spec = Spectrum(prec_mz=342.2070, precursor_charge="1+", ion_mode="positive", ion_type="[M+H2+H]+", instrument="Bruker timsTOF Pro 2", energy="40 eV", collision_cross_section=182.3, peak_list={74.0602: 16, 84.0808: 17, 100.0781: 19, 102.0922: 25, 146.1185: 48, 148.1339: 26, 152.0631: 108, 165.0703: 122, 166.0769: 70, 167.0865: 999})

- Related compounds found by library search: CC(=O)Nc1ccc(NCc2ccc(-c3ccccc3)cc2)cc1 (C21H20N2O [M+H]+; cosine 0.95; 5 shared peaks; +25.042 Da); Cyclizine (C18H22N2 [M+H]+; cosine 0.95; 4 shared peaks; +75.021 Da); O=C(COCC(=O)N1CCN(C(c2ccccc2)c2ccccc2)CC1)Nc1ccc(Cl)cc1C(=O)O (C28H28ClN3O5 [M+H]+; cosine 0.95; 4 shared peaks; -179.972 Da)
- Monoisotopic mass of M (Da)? 339.1834
- Possible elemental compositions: C16H28F3NOS (-0.9 ppm), C21H25NO3 (+1.9 ppm), C15H26N5O2P (+4.9 ppm), C19H24F3NO (+9.1 ppm); 31 CHNOPSFCl formulas within 10 ppm
- Formula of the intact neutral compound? C21H25NO3
- Formula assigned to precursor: C21H28NO3+
- Which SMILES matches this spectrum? CCOCC1CN(C(=O)C(c2ccccc2)c2ccccc2)CCO1
